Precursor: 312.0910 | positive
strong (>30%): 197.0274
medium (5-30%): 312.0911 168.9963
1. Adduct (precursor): [M+H]+
2. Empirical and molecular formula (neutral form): C14H17NO5S
3. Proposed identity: 1-[2-(ethanesulfonyl)benzoyl]pyrrolidine-3-carboxylic acid
4. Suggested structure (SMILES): O=C(O)C1CCN(C(=O)c2ccccc2S(=O)(=O)CC)C1
5. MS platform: Bruker timsTOF Pro 2
6. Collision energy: 20 eV
7. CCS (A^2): 164.1
